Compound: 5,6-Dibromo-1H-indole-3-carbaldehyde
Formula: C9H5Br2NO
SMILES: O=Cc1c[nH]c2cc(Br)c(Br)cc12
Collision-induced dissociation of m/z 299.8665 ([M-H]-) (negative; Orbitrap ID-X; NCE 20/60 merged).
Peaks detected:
|mass|Int.|
|-----|-----|
|78.918|82|
|142.029|4|
|219.939|9|
|220.947|5|
|299.866|100|
